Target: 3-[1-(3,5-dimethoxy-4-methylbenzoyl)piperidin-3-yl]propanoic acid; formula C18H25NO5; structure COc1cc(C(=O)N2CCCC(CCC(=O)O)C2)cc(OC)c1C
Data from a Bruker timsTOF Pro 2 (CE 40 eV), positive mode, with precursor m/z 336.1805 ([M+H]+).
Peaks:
179.0710 : 999 "C10H11O3+"; 151.0762 : 259 "C9H11O2+"
123.0809 : 172 "C8H11O+"; 91.0548 : 141 "C7H7+"
136.0523 : 78 "C8H8O2+"; 138.0919 : 40 "C8H12NO+"
93.0701 : 33 "C7H9+"; 96.0822 : 33 "C6H10N+"
